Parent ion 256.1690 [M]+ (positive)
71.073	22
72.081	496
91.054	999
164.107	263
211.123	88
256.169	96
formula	C17H22NO+
fragments	164.107 C10H14NO+; 91.054 C7H7+; 72.081 C4H10N+
diagnostic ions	91.054 = benzyl/tropylium
smiles	C[N+](C)(CCOc1ccccc1)Cc1ccccc1
name	Bephenium
instrument	Orbitrap ID-X
collision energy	NCE 30%
